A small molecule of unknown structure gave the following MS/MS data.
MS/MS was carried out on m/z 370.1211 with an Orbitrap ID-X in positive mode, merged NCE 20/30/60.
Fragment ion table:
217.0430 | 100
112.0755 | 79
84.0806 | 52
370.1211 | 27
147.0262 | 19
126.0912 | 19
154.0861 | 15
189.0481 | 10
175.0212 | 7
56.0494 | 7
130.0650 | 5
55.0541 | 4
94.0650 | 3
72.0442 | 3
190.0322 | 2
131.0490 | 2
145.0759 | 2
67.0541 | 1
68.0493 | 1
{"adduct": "[M+H]+", "neutral_mass": "369.1147", "formula": "C19H19N3O3S", "groups": "amide, benzene ring, piperidine, furan, thiazole", "smiles": "CC(=O)N1CCC(C(=O)Nc2nc(-c3cc4ccccc4o3)cs2)CC1"}
